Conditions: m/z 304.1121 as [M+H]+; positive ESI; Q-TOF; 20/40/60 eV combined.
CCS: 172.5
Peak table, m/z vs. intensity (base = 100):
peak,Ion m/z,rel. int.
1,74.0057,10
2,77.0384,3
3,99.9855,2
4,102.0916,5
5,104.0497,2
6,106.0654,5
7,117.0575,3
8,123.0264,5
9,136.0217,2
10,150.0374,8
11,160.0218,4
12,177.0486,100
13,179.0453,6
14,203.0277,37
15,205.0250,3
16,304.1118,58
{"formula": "C15H17N3O2S", "smiles": "O=C(Nc1cc(-c2ccccc2)ns1)NC1CCCOC1", "name": "1-(oxan-3-yl)-3-(3-phenyl-1,2-thiazol-5-yl)urea"}
